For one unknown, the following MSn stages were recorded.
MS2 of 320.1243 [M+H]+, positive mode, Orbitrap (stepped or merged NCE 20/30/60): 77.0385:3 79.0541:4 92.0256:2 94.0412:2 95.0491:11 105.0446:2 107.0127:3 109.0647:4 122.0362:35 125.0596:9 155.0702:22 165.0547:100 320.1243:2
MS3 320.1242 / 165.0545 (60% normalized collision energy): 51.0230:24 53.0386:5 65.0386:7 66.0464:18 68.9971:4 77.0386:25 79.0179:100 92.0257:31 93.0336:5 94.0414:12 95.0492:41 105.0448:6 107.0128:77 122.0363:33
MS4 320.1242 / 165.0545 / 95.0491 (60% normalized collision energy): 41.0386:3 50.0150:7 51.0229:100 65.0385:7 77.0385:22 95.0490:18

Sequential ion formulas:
C15H18N3O5+, minus C6H9N3O2 gives C9H9O3+, minus C3H2O2 gives C6H7O+
{"formula": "C15H17N3O5", "smiles": "O=C1NC(=O)C2(CCN(C(=O)c3cc(OC)cc(OC)c3)C2)N1"}
